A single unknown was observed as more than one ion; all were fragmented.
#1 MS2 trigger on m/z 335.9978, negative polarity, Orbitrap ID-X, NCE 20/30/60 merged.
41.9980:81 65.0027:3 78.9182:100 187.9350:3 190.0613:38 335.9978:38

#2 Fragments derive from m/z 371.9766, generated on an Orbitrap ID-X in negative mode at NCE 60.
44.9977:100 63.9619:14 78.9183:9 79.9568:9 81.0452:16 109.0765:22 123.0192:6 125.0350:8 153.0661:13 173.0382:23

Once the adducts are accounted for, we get 337.0051 from 335.9978 as [M-H]-, 337.0072 from 371.9766 as [M+Cl]-.
Assigned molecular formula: C13H12BrN3O3. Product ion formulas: from the [M-H]- precursor, 190.0613 C9H8N3O2-; 78.9182 Br-; 65.0027 C4HO-; 41.9980 CNO-. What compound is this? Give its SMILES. O=C(NCCNC(=O)c1ccc(Br)o1)c1cccnc1.
